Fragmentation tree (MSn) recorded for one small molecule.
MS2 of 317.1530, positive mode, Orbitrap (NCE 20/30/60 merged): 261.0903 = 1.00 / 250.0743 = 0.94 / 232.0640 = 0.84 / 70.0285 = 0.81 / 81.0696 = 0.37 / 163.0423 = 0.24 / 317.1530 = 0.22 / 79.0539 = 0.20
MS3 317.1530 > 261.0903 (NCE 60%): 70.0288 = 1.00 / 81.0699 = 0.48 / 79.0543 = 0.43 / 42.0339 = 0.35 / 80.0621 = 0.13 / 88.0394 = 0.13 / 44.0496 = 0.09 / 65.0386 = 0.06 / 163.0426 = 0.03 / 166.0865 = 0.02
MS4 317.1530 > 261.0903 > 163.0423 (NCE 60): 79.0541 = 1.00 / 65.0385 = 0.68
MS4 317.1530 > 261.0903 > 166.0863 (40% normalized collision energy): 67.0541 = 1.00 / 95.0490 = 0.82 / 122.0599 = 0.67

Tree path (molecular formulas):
C14H25N2O4S+ -(C4H8)-> C10H17N2O4S+ -(C4H6N2O)-> C6H11O3S+
C14H25N2O4S+ -(C4H8)-> C10H17N2O4S+ -(CH5NO2S)-> C9H12NO2+
{"adduct": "[M+H]+", "formula": "C14H24N2O4S", "smiles": "CC(C)=CCNC(=O)N1CCOC2(CCS(=O)(=O)CC2)C1"}
